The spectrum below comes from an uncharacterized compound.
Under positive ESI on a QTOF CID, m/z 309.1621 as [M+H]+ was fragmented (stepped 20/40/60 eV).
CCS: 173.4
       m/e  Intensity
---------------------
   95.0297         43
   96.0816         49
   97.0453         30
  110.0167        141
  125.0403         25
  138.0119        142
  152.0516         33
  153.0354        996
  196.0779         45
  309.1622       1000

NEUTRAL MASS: 308.1536
PRECURSOR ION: C16H22FN2O3+
FRAGMENTS: 196.0779 C10H11FNO2+; 153.0354 C8H6FO2+; 138.0119 C7H3FO2+; 110.0167 C6H3FO+; 96.0816 C6H10N+
FORMULA: C16H21FN2O3
RDBE: 7
GROUPS: amide, methoxy, tertiary amine, benzene ring, piperidine, morpholine, aryl fluoride
NAME: 4-(2-fluoro-6-methoxybenzoyl)-6-methyl-octahydro-2H-pyrido[4,3-b][1,4]oxazine
SMILES: COc1cccc(F)c1C(=O)N1CCOC2CCN(C)CC21
